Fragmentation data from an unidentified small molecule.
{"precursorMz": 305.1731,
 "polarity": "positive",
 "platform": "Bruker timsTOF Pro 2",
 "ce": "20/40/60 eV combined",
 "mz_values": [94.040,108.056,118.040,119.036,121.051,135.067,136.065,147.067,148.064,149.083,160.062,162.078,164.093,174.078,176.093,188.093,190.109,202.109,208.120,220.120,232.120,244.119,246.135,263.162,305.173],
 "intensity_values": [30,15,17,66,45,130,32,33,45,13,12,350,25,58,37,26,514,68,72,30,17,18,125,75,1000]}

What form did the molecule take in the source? [M+H]+. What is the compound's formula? C14H20N6O2. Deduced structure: CCn1cnc2c(N3CCOC(CNC(C)=O)C3)ncnc21.
